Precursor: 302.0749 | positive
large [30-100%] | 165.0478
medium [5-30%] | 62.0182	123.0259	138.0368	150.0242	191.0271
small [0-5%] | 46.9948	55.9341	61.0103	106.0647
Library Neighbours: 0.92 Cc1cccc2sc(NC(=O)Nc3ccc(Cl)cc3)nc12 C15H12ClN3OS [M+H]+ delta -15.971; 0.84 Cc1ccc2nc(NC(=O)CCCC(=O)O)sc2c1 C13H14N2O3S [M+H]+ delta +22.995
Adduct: [M+H]+
Candidate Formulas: C8H16ClN3O7 (-0.2 ppm), C7H16FN5O3S2 (-0.8 ppm), C15H12FN3OS (-2.9 ppm), C9H20ClN3O2S2 (-3.1 ppm), C9H12ClN7O3 (-4.6 ppm); 26 CHNOPSFCl formulas within 5 ppm
Formula: C15H12FN3OS
Fragments: 191.0271 C9H7N2OS+, 165.0478 C8H9N2S+, 150.0242 C7H6N2S+
Smiles: Cc1ccc2nc(NC(=O)Nc3ccc(F)cc3)sc2c1
Name: 1-(4-fluorophenyl)-3-(6-methyl-1,3-benzothiazol-2-yl)urea
Instrument: Orbitrap ID-X
Collision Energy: NCE 60%
